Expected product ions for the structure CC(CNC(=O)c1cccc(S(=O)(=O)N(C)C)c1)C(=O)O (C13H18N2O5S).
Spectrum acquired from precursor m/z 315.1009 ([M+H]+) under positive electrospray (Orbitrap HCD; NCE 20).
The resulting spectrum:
|m/z|rel. int.|
|---:|---:|
|212.038|1000|
|297.091|741|
|69.033|300|
|241.064|89|
|230.048|44|
|269.096|33|
